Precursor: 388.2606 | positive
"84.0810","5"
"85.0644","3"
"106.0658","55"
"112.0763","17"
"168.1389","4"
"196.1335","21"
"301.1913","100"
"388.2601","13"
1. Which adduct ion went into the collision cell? [M+H]+
2. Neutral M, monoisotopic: 387.2522
3. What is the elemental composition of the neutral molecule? C22H33N3O3
4. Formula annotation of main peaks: 301.1913 C18H25N2O2+; 196.1335 C11H18NO2+; 112.0763 C6H10NO+; 106.0658 C7H8N+; 84.0810 C5H10N+
5. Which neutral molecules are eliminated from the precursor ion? C4H9NO (morpholine) to 301.1913
6. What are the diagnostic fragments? 84.0810 = tetrahydropyridinium (piperidine type)
7. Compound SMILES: CC(C)(C)C(=O)N1CCC(C(=O)Nc2ccc(CN3CCOCC3)cc2)CC1
8. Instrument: Bruker timsTOF Pro 2
9. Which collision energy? 20/40/60 eV combined
10. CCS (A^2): 186.8
